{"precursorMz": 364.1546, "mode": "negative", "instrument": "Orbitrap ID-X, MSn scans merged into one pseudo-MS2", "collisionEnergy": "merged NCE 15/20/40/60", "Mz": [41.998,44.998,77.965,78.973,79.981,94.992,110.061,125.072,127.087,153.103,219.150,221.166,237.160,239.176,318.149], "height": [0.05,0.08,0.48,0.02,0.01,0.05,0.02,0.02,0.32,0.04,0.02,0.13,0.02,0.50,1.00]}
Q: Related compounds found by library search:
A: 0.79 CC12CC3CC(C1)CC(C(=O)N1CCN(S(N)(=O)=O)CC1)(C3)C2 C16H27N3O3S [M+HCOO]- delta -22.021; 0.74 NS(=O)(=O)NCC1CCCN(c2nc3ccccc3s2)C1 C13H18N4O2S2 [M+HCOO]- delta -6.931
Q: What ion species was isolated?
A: [M+HCOO]-
Q: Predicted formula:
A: C13H25N3O4S
Q: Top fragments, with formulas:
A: 318.149 C13H24N3O4S-, 239.176 C13H23N2O2-, 221.166 C13H21N2O-, 127.087 C6H11N2O-, 77.965 NO2S-
Q: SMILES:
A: NS(=O)(=O)N1CCC(C(=O)NC2CCC(CO)CC2)CC1
